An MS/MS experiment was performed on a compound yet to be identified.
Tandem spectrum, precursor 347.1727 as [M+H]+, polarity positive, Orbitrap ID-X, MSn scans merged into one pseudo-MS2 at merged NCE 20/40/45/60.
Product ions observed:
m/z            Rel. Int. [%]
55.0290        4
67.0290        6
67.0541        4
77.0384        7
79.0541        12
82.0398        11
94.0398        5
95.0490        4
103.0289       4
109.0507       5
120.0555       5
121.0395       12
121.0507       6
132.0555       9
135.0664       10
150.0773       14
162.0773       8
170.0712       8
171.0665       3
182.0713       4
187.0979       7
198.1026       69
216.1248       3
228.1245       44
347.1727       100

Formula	C18H18N8
Smiles	Cc1nnc2c(N3CCC4CN(c5ccc(C#N)cn5)CC43)nccn12
